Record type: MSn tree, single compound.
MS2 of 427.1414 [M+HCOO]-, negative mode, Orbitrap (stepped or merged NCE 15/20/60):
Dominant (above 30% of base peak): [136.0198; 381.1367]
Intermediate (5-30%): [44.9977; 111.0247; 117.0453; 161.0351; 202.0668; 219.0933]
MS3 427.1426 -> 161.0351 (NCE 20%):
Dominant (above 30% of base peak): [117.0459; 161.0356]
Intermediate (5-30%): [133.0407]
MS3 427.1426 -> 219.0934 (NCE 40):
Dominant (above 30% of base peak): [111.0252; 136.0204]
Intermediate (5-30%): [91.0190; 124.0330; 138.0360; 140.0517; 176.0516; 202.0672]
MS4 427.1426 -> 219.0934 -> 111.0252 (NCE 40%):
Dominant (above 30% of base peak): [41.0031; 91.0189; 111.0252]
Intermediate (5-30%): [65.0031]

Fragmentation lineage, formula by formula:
C21H20FN4O5- -(C13H15FN2O3)-> C8H5N2O2-
C21H20FN4O5- -(C9H8N2O4)-> C12H12FN2O-
Q: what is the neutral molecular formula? C20H19FN4O3
SMILES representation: O=C(NCC(=O)N1CCC(c2noc3cc(F)ccc23)CC1)c1cccnc1
